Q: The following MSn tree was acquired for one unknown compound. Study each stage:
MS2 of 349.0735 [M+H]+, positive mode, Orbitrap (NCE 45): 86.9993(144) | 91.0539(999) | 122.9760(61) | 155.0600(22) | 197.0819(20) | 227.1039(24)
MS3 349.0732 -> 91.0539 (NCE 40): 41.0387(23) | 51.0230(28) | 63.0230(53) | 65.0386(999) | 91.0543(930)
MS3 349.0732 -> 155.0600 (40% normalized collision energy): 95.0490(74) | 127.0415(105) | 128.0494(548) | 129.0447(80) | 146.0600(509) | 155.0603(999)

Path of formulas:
C15H15Cl2N6+ -(C8H8Cl2N6)-> C7H7+
FORMULA	C15H14Cl2N6
SMILES	ClC1(Cl)CC1CNc1ncnc2c1nnn2Cc1ccccc1
